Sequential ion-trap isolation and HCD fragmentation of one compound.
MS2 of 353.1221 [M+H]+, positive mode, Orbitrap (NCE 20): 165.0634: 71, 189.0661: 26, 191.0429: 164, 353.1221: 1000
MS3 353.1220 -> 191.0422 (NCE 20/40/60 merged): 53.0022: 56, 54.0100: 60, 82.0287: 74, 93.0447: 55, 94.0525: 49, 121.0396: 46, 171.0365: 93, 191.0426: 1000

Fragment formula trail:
C16H16F3N4O2+ -(C9H10N2O)-> C7H6F3N2O+
From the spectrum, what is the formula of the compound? C16H15F3N4O2
Any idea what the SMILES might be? Cc1nn(CC(F)(F)F)cc1C(=O)Nc1ccc2c(c1)C(=O)NCC2
